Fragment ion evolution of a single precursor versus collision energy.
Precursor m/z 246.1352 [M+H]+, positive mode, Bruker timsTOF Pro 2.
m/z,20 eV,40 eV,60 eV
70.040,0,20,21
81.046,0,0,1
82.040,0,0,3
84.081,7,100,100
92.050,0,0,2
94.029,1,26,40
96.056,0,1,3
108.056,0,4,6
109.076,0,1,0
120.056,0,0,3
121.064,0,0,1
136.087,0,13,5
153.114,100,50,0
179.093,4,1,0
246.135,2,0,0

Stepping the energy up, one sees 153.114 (C7H13N4+) lose its lead to 84.081 (C5H10N+).
- Can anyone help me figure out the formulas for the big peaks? 153.114 C7H13N4+, 136.087 C7H10N3+, 94.029 C5H4NO+, 84.081 C5H10N+, 70.040 C2H4N3+
- Formula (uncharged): C12H15N5O
- Candidate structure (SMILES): O=C(c1ccc[nH]1)N1CCCCC1c1nc[nH]n1
- Structure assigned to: 1-(1H-pyrrole-2-carbonyl)-2-(1H-1,2,4-triazol-3-yl)piperidine
